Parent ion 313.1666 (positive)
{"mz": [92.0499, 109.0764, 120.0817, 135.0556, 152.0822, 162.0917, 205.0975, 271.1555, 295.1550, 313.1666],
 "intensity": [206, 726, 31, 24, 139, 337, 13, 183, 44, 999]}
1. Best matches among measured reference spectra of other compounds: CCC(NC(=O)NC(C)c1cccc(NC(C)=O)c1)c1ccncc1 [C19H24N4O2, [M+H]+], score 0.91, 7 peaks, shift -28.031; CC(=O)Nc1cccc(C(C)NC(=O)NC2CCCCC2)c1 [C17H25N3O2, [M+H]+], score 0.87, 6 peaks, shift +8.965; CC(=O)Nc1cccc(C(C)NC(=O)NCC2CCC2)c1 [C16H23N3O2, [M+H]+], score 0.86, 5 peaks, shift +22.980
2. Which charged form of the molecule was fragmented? [M+H]+
3. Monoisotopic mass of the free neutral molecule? 312.1586
4. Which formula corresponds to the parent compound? C17H20N4O2
5. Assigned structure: CC(=O)Nc1cccc(C(C)NC(=O)NCc2cccnc2)c1
6. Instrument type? Bruker timsTOF Pro 2
7. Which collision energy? 20 eV
8. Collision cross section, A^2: 169.6
